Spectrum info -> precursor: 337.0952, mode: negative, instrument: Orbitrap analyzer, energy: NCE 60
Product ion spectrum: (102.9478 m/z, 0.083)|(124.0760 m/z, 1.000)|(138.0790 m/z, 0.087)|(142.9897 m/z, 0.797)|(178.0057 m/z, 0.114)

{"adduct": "[M-H]-", "candidate_formulas": "C10H20ClN6O3P (+0.5 ppm), C11H19ClF4N2O3 (+1.3 ppm), C16H19ClN2O4 (-2.5 ppm), C17H14N4O4 (+2.9 ppm), C15H22ClF2O2P (+3.2 ppm); 39 CHNOPSFCl formulas within 5 ppm", "formula": "C16H19ClN2O4", "fragments": "178.0057 C9H5ClNO-; 138.0790 C7H10N2O-; 124.0760 C7H10NO-", "smiles": "COC(=O)C1=NN(C(=O)c2cccc(Cl)c2)C(O)(C(C)(C)C)C1"}
